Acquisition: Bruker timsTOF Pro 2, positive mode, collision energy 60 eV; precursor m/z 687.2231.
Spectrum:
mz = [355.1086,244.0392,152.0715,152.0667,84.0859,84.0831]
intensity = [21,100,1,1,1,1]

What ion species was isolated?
[2M+Na]+
Neutral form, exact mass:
332.1172
Assign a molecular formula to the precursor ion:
C34H34F2N4NaO8+
Top-ranked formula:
C17H17FN2O4
Hydrogen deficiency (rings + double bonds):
10
Key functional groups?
carboxylic acid, amide, benzene ring, piperidine, aryl fluoride
Molecular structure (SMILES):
O=C(O)C1CCCCN1C(=O)Cc1coc(-c2ccc(F)cc2)n1
